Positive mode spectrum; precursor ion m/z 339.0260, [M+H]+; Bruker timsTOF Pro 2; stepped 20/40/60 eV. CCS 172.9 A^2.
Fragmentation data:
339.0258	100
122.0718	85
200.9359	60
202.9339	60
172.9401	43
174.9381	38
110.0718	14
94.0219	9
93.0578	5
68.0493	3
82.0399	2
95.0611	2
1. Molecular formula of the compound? C13H12BrFN4O
2. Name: 3-bromo-5-fluoro-N-({5H,6H,7H-pyrrolo[2,1-c][1,2,4]triazol-3-yl}methyl)benzamide
3. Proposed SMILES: O=C(NCc1nnc2n1CCC2)c1cc(F)cc(Br)c1
